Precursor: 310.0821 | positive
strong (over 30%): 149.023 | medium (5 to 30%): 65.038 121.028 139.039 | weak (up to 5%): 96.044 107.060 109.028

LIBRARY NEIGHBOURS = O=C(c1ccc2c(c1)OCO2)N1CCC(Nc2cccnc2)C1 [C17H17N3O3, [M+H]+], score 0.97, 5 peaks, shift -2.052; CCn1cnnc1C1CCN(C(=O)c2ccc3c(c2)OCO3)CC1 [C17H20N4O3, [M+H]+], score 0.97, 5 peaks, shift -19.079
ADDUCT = [M+H]+
NEUTRAL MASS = 309.0750
CANDIDATE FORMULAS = C8H12F5N3O4 (+0.1 ppm), C16H11N3O4 (-0.4 ppm), C12H15F3NO3P (+2.1 ppm), C9H17ClN5O3P (-3.0 ppm); 27 CHNOPSFCl formulas within 5 ppm
FORMULA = C16H11N3O4
FRAGMENTS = 149.023 C8H5O3+, 121.028 C7H5O2+, 65.038 C5H5+
SMILES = O=C(Nc1cc(-c2ccccn2)no1)c1ccc2c(c1)OCO2
NAME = N-[3-(PYRIDIN-2-YL)-1,2-OXAZOL-5-YL]-2H-1,3-BENZODIOXOLE-5-CARBOXAMIDE
INSTRUMENT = Orbitrap ID-X
COLLISION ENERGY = 60% (normalized)
